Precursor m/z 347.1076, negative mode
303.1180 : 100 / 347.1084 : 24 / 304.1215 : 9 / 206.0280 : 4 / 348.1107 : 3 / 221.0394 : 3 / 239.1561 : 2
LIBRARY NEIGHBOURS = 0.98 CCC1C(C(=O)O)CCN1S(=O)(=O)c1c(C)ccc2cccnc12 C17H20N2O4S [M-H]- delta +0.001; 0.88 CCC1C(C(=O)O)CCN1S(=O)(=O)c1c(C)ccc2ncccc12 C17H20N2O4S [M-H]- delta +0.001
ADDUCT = [M-H]-
CANDIDATE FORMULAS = C17H20N2O4S (+1.4 ppm), C10H14F6N6O (+4.4 ppm), C14H19ClF2N4O2 (-4.5 ppm), C23H15F3 (+6.6 ppm), C14H16N6O5 (-9.6 ppm); 92 CHNOPSFCl formulas within 10 ppm
FORMULA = C17H20N2O4S
GROUPS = carboxylic acid, sulfonamide, benzene ring, pyridine, pyrrolidine
SMILES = CCC1C(C(=O)O)CCN1S(=O)(=O)c1cccc2ccc(C)nc12
INSTRUMENT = Bruker timsTOF Pro 2
COLLISION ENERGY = 20 eV
CCS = 180.2
